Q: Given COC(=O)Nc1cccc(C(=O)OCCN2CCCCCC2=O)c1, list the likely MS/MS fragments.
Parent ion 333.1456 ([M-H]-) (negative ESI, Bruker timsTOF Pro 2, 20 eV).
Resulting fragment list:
86.025 | 2.4% [C3H4NO2-]
112.077 | 8.3% [C6H10NO-]
118.030 | 6.7% [C7H4NO-]
150.056 | 2.4% [C8H8NO2-]
156.103 | 100.0% [C8H14NO2-]
160.039 | 8.6% [C9H6NO2-]
162.020 | 81.3% [C8H4NO3-]
301.120 | 54.7% [C16H17N2O4-]
333.147 | 98.2% [C17H21N2O5-]
Collision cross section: 180.7
